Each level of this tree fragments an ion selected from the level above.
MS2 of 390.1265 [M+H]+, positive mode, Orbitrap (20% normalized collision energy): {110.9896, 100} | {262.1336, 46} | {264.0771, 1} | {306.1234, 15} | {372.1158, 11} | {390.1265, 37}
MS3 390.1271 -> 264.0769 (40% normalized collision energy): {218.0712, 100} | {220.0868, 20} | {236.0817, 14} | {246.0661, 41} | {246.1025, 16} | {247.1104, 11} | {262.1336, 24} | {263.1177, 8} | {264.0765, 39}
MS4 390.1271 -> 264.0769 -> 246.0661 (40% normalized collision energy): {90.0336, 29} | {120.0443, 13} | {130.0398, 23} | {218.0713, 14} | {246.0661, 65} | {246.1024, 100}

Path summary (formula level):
C22H20N3O2S+ -(C7H10S)-> C15H10N3O2+ -(H2O)-> C15H8N3O+
1. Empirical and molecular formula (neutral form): C22H19N3O2S
2. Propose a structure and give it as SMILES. CC(C)c1ccc(NC(=O)c2cccs2)c(-c2nc3ccccc3[nH]c2=O)c1
